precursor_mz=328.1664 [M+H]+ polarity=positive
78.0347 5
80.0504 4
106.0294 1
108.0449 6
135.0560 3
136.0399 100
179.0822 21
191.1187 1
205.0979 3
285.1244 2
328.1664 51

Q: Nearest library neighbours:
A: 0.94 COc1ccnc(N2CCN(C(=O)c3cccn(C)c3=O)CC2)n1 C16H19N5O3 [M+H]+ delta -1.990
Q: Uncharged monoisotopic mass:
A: 327.1583
Q: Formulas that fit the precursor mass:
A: C12H27Cl2N5O (-0.4 ppm), C18H21N3O3 (+2.5 ppm), C11H26FN5OS2 (+8.7 ppm); 36 CHNOPSFCl formulas within 10 ppm
Q: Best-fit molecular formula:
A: C18H21N3O3
Q: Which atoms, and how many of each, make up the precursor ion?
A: C18H22N3O3+
Q: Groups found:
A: amide, methoxy, aniline nitrogen, benzene ring, pyridine, piperazine
Q: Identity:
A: 3-[4-(2-methoxyphenyl)piperazine-1-carbonyl]-1-methyl-1,2-dihydropyridin-2-one
Q: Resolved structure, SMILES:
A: COc1ccccc1N1CCN(C(=O)c2cccn(C)c2=O)CC1
Q: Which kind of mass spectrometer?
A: Bruker timsTOF Pro 2
Q: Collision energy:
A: 20/40/60 eV combined
Q: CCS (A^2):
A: 172.8
